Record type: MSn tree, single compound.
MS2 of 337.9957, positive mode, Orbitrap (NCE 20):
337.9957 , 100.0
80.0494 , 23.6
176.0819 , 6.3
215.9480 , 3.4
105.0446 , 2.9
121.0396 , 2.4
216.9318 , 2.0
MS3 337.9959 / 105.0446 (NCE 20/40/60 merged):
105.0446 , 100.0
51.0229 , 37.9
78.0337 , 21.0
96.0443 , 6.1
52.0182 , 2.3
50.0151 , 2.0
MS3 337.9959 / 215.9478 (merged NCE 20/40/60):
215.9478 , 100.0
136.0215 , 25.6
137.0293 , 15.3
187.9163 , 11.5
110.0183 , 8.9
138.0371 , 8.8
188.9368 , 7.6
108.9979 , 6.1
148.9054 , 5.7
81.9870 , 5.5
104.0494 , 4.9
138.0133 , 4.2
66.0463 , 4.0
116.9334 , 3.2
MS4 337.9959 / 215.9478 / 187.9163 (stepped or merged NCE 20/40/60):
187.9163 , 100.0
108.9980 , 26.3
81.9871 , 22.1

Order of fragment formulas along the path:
C13H13BrN3OS+, minus C7H8BrNOS gives C6H5N2+
C13H13BrN3OS+, minus C6H6N2O gives C7H7BrNS+, minus C2H4 gives C5H3BrNS+
How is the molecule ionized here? [M+H]+
Best-fit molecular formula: C13H12BrN3OS
Compound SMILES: CCC(=NNC(=O)c1cccnc1)c1ccc(Br)s1
